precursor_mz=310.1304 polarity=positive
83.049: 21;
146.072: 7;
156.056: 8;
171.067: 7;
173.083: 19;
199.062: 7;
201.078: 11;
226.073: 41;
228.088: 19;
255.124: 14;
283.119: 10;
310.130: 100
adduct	[M+H]+
formula	C16H15N5O2
smiles	N(C(=O)C1CC1C)c1ccc(-n2ncc3c(=O)[nH]cnc32)cc1
instrument	Bruker timsTOF Pro 2
collision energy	stepped 20/40/60 eV
ccs	181.6
